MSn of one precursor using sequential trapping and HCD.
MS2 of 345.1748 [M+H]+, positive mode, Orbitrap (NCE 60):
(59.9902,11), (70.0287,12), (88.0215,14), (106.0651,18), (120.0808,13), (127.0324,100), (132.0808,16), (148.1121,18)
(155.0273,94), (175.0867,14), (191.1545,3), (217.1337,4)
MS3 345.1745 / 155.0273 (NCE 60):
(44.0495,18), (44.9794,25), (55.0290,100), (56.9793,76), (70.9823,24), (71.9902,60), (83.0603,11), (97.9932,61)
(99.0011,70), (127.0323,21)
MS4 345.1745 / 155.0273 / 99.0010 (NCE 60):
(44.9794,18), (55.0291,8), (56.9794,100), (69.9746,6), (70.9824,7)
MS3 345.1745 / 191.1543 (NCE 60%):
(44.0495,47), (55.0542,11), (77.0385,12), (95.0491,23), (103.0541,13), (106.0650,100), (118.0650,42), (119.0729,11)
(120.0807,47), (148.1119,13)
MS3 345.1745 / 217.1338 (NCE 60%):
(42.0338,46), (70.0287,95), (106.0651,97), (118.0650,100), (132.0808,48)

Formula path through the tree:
C18H25N4OS+, minus C12H18N2 gives C6H7N2OS+, minus C3H4O gives C3H3N2S+
C18H25N4OS+, minus C6H6N2OS gives C12H19N2+
C18H25N4OS+, minus C5H8N2S gives C13H17N2O+
State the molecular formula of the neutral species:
C18H24N4OS
Top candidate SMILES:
CCNc1ncc(C(=O)N2CCN(c3ccccc3)CC2CC)s1
